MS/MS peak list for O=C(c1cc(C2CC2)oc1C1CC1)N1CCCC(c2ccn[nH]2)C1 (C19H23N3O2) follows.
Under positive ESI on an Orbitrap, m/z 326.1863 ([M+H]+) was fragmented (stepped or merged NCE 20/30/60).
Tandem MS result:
- 0-5%: 103.0541 [C8H7+] 107.0490 [C7H7O+]
- 5-30%: 69.0334 [C4H5O+] 79.0541 [C6H7+] 105.0698 [C8H9+] 117.0698 [C9H9+] 119.0854 [C9H11+] 147.0805 [C10H11O+] 326.1864 [C19H24N3O2+]
- 30-100%: 91.0541 [C7H7+] 175.0756 [C11H11O2+] 178.0977 [C9H12N3O+]
